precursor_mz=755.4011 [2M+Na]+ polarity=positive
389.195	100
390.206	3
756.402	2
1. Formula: C21H26N4O2
2. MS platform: Bruker timsTOF Pro 2
3. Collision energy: 20 eV
4. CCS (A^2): 270.7
